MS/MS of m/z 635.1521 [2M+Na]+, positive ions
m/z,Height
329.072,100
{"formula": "C15H12F2N2O3", "instrument": "Bruker timsTOF Pro 2", "collision_energy": "20/40/60 eV combined", "ccs": "229.3"}
